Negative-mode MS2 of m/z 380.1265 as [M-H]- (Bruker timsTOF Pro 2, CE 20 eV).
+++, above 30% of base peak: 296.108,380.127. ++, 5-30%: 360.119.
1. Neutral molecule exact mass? 381.1334
2. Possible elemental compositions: C21H15N7O (-0.1 ppm), C15H22F3N3O3S (+1.0 ppm), C18H24FN3OS2 (-1.9 ppm), C9H23F3N7O2PS (+3.7 ppm), C20H22ClF2NO2 (+8.0 ppm); 112 CHNOPSFCl formulas within 10 ppm
3. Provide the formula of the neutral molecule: C15H22F3N3O3S
4. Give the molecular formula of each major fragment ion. 360.119 C15H20F2N3O3S-; 296.108 C13H18N3O3S-
5. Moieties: alcohol; tertiary amine; aniline nitrogen; sulfonamide; benzene ring; piperazine; trifluoromethyl
6. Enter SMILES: CNS(=O)(=O)c1ccccc1N1CCN(CC(O)CC(F)(F)F)CC1
